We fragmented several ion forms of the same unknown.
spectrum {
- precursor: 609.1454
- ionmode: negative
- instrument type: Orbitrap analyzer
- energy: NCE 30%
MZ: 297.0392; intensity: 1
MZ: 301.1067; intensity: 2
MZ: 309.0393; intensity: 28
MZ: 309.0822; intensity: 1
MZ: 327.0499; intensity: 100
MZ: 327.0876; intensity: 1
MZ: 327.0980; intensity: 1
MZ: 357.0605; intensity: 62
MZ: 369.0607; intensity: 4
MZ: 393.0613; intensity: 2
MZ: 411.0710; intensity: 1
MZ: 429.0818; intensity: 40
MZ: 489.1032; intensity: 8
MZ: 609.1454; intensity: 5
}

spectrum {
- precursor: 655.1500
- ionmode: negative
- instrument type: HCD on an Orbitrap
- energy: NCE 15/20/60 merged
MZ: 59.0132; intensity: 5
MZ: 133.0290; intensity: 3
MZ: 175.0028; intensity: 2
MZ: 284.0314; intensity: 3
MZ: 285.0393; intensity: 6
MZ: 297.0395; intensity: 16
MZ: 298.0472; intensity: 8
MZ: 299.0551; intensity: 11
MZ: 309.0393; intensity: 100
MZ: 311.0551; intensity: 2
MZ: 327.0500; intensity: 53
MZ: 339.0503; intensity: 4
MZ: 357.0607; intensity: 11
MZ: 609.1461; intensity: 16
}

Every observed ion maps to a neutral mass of 610.1527 from 609.1454 as [M-H]-, 610.1518 from 655.1500 as [M+HCOO]-.
Give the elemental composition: C27H30O16
For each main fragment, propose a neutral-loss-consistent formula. from the [M-H]- precursor, 489.1032 C23H21O12-; 429.0818 C21H17O10-; 357.0605 C18H13O8-; 327.0499 C17H11O7-; 309.0393 C17H9O6-
What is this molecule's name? 2''-O-beta-L-galactopyranosylorientin
Proposed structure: O=c1cc(-c2ccc(O)c(O)c2)oc2c(C3OC(CO)C(O)C(O)C3OC3OC(CO)C(O)C(O)C3O)c(O)cc(O)c12
